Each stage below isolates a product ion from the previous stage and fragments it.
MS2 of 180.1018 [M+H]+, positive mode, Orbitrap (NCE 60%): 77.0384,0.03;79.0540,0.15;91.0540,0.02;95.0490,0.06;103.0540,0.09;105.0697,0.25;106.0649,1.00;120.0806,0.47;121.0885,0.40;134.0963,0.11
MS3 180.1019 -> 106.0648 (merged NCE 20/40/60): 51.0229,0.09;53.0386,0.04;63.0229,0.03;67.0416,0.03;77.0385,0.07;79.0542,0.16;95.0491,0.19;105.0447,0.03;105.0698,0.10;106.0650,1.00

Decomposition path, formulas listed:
C10H14NO2+ -(C3H6O2)-> C7H8N+
{"formula": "C10H13NO2", "smiles": "Cc1cccc(C)c1NCC(=O)O"}
